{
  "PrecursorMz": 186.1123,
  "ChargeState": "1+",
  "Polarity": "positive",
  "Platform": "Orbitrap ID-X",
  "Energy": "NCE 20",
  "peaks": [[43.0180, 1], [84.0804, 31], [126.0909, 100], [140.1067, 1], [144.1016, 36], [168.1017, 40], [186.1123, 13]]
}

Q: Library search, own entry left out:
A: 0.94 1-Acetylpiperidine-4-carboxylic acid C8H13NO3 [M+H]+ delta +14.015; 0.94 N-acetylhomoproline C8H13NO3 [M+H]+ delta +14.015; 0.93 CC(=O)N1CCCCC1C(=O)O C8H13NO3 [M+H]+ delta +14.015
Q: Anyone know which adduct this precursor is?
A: [M+H]+
Q: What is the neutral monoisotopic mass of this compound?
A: 185.1052
Q: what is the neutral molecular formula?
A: C9H15NO3
Q: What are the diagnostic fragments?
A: 84.0804 = tetrahydropyridinium (piperidine type)
Q: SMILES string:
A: CC(=O)N1CCCCC1CC(=O)O
Q: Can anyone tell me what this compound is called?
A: 1-Acetyl-2-piperidineacetic Acid
